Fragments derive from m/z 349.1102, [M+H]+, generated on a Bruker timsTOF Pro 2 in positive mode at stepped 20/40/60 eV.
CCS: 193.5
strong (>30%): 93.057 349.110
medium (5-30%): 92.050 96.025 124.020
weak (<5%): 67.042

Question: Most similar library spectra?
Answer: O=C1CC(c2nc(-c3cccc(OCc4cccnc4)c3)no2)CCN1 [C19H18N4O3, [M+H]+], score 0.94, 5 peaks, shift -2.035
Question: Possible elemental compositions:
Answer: C10H16N6O8 (-0.1 ppm), C11H15ClF2N8O (+1.1 ppm), C19H13FN4O2 (+1.9 ppm), C11H25O8PS (+6.2 ppm), C17H23Cl2FO2 (-8.6 ppm); 104 CHNOPSFCl formulas within 10 ppm
Question: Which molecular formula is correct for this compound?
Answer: C19H13FN4O2
Question: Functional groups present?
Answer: benzene ring, pyridine, aryl fluoride
Question: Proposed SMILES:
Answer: Fc1cncc(-c2nc(-c3cccc(OCc4cccnc4)c3)no2)c1
